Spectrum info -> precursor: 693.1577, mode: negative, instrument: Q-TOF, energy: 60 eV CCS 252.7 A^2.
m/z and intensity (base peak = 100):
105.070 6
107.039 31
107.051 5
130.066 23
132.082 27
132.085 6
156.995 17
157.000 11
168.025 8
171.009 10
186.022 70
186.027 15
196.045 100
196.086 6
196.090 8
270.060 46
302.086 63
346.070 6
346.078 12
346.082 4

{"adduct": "[2M-H]-", "formula": "C17H17NO5S", "groups": "carboxylic acid; methoxy; sulfonamide; benzene ring", "smiles": "COc1ccc(C(=O)O)cc1S(=O)(=O)NCC1Cc2ccccc21"}
